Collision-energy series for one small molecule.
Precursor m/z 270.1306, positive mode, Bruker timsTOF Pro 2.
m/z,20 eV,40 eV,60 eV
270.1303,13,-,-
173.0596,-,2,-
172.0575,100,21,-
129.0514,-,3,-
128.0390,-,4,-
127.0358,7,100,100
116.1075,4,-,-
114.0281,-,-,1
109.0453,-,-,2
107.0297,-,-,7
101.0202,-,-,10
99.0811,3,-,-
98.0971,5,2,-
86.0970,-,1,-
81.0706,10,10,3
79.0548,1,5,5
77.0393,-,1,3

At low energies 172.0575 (C8H8F2NO+) dominates the spectrum; 127.0358 (C7H5F2+) does so at high energies.
1. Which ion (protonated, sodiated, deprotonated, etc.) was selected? [M+H]+
2. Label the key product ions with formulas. 172.0575 C8H8F2NO+, 127.0358 C7H5F2+
3. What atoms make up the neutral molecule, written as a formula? C14H17F2NO2
4. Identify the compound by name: N-(2-cyclopropyl-1-hydroxypropan-2-yl)-2-(2,3-difluorophenyl)acetamide
5. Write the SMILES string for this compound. CC(CO)(NC(=O)Cc1cccc(F)c1F)C1CC1
